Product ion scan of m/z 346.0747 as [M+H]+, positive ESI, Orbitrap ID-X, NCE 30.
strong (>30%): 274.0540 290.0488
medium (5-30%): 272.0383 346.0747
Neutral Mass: 345.0680
Formula: C17H13ClFN3O2
Precursor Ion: C17H14ClFN3O2+
Groups: ester, aniline nitrogen, benzene ring, pyrimidine, aryl fluoride, aryl chloride
Name: ethyl 4-[(3-chloro-4-fluorophenyl)amino]quinazoline-2-carboxylate
Smiles: CCOC(=O)c1nc(Nc2ccc(F)c(Cl)c2)c2ccccc2n1
